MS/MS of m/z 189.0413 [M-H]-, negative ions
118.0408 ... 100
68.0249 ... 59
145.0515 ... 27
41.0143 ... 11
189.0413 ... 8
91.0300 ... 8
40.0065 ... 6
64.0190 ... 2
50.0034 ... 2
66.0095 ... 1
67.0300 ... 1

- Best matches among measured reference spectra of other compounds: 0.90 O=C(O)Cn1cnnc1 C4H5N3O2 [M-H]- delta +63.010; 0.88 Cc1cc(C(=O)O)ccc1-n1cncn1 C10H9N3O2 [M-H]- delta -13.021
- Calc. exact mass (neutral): 190.0491
- Which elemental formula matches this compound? C8H6N4O2
- What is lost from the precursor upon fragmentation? CO2 (carbon dioxide) to 145.0515
- Connectivity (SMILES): c1ncn(-c2cc(C(=O)O)ccn2)n1
- Instrument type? Orbitrap ID-X, MSn scans merged into one pseudo-MS2
- Which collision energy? NCE 15/20/40/60 merged
